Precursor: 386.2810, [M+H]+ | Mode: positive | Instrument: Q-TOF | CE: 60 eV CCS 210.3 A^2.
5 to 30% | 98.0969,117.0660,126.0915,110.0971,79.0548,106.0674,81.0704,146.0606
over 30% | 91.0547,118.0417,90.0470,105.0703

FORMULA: C23H35N3O2
SMILES: CN1CCN(Cc2ccc(C(=O)N3CC(C)(C)OC4(CCCC4)C3)cc2)CC1
